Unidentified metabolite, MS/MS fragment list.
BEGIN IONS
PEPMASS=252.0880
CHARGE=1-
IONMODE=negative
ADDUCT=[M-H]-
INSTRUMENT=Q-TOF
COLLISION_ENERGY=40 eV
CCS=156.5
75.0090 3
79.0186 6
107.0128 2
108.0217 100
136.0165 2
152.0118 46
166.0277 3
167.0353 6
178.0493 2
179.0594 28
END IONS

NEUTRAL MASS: 253.0950
FORMULA: C12H15NO5
RDBE: 6
SMILES: CCNC(=O)COC(=O)c1cc(OC)ccc1O
